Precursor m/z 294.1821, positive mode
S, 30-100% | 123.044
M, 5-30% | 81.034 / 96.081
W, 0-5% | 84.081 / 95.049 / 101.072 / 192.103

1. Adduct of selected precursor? [M+H]+
2. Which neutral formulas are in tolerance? C8H23N9OS (+0.7 ppm), C12H24FN3O4 (-0.9 ppm), C15H23N3O3 (+3.0 ppm); 14 CHNOPSFCl formulas within 10 ppm
3. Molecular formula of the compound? C15H23N3O3
4. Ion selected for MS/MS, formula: C15H24N3O3+
5. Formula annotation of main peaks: 123.044 C7H7O2+, 96.081 C6H10N+, 81.034 C5H5O+
6. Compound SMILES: CNC(=O)CN1CCC(NC(=O)c2cc(C)oc2C)CC1
7. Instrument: Bruker timsTOF Pro 2
8. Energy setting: 40 eV
9. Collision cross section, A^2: 172.9
